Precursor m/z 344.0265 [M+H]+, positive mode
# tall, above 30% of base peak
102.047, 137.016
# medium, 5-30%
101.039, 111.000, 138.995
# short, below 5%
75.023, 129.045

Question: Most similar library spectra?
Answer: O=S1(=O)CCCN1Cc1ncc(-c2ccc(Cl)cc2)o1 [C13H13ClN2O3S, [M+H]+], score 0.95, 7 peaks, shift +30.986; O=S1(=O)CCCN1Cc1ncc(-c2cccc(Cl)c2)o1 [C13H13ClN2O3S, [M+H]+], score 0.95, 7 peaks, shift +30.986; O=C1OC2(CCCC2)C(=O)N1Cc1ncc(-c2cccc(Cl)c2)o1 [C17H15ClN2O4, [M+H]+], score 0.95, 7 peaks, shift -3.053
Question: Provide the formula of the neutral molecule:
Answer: C16H10ClN3O2S
Question: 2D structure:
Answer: O=c1c2sccc2ncn1Cc1ncc(-c2ccc(Cl)cc2)o1
Question: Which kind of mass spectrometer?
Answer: Bruker timsTOF Pro 2
Question: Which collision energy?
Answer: 60 eV
Question: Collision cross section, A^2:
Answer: 182.0
